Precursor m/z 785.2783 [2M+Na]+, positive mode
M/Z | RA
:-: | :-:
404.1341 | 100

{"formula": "C19H19N5O4", "instrument": "Bruker timsTOF Pro 2", "collision_energy": "stepped 20/40/60 eV", "ccs": "268.1"}
